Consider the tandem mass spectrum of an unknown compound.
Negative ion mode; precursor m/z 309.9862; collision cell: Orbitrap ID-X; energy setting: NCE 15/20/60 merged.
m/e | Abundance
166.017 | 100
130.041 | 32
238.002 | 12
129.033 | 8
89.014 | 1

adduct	[M-H]-
formula	C11H6ClN3O6
smiles	N#Cc1cc(NC(=O)C(=O)O)c(Cl)c(NC(=O)C(=O)O)c1
name	Lodoxamide
